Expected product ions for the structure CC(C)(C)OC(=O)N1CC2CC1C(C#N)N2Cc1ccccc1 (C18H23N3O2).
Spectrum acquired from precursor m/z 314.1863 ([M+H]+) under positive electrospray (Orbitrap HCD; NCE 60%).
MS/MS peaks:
mz,intensity,formula
57.0696,34,C4H9+
68.0491,189,C4H6N+
91.0538,999,C7H7+
141.0655,169,
158.0960,43,C11H12N+
